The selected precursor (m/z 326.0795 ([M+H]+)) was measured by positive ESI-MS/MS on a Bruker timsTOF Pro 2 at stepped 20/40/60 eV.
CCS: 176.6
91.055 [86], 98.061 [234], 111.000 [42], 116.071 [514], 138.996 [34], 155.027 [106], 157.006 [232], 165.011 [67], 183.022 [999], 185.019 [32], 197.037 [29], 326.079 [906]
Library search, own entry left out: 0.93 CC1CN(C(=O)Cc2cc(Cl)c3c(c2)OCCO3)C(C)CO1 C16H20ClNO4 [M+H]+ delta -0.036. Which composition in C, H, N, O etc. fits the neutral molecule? C15H16ClNO5. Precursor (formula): C15H17ClNO5+. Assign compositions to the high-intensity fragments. 157.006 C7H6ClO2+, 116.071 C5H10NO2+, 98.061 C5H8NO+. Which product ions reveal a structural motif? 91.055 = benzyl/tropylium. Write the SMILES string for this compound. O=C(O)C1CCN(C(=O)Cc2cc(Cl)c3c(c2)OCCO3)C1.
